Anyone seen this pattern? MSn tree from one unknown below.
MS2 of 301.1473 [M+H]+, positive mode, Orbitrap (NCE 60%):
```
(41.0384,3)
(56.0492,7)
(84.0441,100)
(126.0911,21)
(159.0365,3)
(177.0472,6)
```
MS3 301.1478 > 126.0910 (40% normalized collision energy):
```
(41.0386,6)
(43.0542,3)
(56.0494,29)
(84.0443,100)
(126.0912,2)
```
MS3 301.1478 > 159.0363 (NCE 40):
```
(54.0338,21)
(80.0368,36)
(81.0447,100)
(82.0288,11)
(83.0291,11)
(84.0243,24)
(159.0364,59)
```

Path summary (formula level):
C13H19F2N4O2+ -(C6H7F2N3O)-> C7H12NO+
C13H19F2N4O2+ -(C7H14N2O)-> C6H5F2N2O+
Determine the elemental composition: C13H18F2N4O2. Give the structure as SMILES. CC(C)N1CC(NC(=O)c2cc(C(F)F)n(C)n2)CC1=O.
